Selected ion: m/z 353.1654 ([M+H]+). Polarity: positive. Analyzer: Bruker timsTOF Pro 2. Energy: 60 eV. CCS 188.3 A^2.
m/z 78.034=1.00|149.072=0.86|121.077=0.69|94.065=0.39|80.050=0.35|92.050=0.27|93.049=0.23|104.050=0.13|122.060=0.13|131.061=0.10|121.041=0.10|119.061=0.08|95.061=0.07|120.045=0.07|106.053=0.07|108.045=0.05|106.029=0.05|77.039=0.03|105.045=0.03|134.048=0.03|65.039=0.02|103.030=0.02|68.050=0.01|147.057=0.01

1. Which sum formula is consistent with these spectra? C16H24N4O3S
2. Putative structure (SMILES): CN(C)c1ncccc1C(=O)N1CC(S(=O)(=O)NC2CCCC2)C1
